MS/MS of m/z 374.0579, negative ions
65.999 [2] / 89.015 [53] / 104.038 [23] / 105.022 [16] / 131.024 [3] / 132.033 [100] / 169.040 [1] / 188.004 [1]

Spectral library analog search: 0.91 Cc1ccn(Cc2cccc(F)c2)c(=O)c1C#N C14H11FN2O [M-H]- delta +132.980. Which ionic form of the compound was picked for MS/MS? [M-H]-. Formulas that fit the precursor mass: C18H12F3N3OS (-0.4 ppm), C9H11F5N7O2P (+5.3 ppm), C16H6FN9O2 (+6.2 ppm), C21H8F3N3O (+8.6 ppm); 149 CHNOPSFCl formulas within 10 ppm. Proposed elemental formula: C18H12F3N3OS. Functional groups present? nitrile; benzene ring; pyridine; thiazole; trifluoromethyl. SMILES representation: Cc1ccn(Cc2csc(-c3ccc(C(F)(F)F)cc3)n2)c(=O)c1C#N. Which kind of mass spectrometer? Bruker timsTOF Pro 2. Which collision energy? 60 eV. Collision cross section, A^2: 191.1.
